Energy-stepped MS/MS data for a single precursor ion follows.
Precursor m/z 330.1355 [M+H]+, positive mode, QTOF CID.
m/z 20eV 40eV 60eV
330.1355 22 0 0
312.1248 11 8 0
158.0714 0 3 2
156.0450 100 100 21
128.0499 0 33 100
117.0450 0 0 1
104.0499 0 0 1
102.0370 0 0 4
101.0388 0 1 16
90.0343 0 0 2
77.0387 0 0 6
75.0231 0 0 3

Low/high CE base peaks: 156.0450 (C10H6NO+) / 128.0499 (C9H6N+).
{"formula": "C19H15N5O", "smiles": "N(C(=O)c1cccc2cccnc12)c1cccc(-c2ncn(C)n2)c1"}
